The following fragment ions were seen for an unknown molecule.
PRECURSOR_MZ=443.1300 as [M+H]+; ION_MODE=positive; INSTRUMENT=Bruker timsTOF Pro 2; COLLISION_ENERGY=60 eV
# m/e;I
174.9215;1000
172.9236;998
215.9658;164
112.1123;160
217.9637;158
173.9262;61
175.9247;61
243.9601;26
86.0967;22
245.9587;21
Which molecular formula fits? C18H27BrN4O4
Assigned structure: c1cc(Br)oc1C(=O)N(C)CC(=O)NC(C)C(=O)NCCN1CCCCC1
